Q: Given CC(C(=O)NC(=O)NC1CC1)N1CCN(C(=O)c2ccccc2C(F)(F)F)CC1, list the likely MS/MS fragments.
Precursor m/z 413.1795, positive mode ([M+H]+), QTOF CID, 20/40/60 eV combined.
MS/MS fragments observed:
mass	Abund [%]	ion
413.181	3.8	C19H24F3N4O3+
356.123	100.0	C16H17F3N3O3+
336.116	2.0	C16H16F2N3O3+
330.143	2.2	C15H19F3N3O2+
285.122	39.8	C14H16F3N2O+
242.080	13.2	C12H11F3NO+
173.022	76.5	C8H4F3O+
145.027	16.9	C7H4F3+
Collision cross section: 195.4
